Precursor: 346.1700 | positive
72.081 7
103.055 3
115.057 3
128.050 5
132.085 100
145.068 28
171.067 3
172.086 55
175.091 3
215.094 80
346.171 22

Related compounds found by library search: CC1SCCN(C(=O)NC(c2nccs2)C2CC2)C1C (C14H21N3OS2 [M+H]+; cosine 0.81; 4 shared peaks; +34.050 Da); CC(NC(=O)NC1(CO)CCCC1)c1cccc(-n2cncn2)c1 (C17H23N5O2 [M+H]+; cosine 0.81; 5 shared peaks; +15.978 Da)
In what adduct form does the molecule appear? [M+H]+
Formula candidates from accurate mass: C9H25ClFN9S (+0.3 ppm), C13H26ClF2N3O3 (-1.0 ppm), C17H23N5OS (+1.1 ppm), C11H28ClN5O3S (+7.5 ppm); 46 CHNOPSFCl formulas within 10 ppm
Elemental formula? C17H23N5OS
Proposed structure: C1N(C(=O)NC(C)c2cccc(-n3cncn3)c2)CCSC1(C)C
Which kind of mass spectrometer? Bruker timsTOF Pro 2
Which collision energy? stepped 20/40/60 eV
Collision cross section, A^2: 189.0
